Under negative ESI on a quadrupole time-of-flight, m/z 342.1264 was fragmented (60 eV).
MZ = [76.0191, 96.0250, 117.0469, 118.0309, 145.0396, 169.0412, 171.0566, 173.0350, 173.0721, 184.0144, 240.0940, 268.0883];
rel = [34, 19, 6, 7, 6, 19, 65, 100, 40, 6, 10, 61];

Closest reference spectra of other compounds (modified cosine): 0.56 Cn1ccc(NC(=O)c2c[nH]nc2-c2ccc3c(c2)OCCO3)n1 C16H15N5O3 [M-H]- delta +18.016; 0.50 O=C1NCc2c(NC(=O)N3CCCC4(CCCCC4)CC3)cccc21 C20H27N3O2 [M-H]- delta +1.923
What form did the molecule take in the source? [M-H]-
Enter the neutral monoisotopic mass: 343.1332
Possible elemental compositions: C18H18FN3O3 (+1.3 ppm), C9H23FN7O2PS (-5.5 ppm), C14H14FN9O (+9.2 ppm), C10H19F2N5O6 (+9.7 ppm); 60 CHNOPSFCl formulas within 10 ppm
Elemental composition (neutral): C18H18FN3O3
Report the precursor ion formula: C18H17FN3O3-
Major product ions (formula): 240.0940 C14H11FN3-; 173.0721 C10H9N2O-; 171.0566 C10H7N2O-; 96.0250 C5H3FN-; 76.0191 C5H2N-
Functional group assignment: amide; methoxy; benzene ring; pyridine; aryl fluoride
Which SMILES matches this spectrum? Fc1ccc(C(=O)Nc2ccc3c(c2)N(C(=O)COC)CCC3)nc1
